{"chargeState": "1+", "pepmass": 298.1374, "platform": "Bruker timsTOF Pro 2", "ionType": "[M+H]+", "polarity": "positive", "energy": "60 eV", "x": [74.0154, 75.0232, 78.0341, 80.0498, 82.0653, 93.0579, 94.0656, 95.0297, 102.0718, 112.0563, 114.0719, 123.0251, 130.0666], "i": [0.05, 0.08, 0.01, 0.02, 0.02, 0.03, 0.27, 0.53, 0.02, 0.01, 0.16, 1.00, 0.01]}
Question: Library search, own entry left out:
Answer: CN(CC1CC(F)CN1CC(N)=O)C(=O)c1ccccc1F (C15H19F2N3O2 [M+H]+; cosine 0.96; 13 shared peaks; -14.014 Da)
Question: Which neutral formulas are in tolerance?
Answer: C7H17F2N9S (+1.9 ppm), C14H17F2N3O2 (+4.2 ppm), C19H17F2N (-9.4 ppm), C13H25ClFNOS (-9.5 ppm); 26 CHNOPSFCl formulas within 10 ppm
Question: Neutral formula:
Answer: C14H17F2N3O2
Question: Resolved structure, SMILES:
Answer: C1C(F)CC(CNC(=O)c2ccccc2F)N1CC(N)=O
